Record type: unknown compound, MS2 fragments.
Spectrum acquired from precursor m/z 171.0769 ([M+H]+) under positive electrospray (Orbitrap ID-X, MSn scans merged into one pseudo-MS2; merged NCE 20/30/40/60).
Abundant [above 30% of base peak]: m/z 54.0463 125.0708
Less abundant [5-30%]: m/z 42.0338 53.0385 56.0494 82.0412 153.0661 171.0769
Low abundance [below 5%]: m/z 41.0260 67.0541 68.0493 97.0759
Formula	C7H10N2O3
Smiles	CC1=NN(C)C(=O)C1CC(=O)O
